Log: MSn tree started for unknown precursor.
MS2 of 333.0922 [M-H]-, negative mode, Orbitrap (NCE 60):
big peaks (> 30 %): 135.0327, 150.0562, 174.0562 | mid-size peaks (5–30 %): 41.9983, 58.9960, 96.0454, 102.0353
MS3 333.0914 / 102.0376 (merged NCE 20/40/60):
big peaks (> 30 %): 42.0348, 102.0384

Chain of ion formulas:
C16H17N2O4S-, minus C12H9NO4 gives C4H8NS-
FORMULA	C16H18N2O4S
SMILES	COC(=O)c1ccc(N2C(=O)CC(N3CCSCC3)C2=O)cc1
